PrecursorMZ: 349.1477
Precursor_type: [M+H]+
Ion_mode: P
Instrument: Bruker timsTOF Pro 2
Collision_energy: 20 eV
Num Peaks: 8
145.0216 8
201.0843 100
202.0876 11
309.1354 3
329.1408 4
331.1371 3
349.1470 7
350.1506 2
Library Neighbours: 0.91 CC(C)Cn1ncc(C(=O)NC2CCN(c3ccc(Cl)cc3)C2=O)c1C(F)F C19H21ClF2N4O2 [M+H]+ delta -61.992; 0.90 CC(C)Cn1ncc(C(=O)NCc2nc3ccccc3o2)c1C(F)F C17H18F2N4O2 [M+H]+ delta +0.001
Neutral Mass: 348.1398
Candidate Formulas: C17H18F2N4O2 (+1.8 ppm), C11H21ClN8O3 (-6.0 ppm), C19H21FO5 (+9.0 ppm); 74 CHNOPSFCl formulas within 10 ppm
Formula: C17H18F2N4O2
Smiles: CC(C)Cn1ncc(C(=O)Nc2cccc3c2C(=O)NC3)c1C(F)F
